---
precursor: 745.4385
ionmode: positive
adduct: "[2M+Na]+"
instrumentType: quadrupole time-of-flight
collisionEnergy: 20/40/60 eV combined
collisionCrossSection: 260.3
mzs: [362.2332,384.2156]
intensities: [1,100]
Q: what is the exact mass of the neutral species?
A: 361.2253
Q: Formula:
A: C21H31NO4
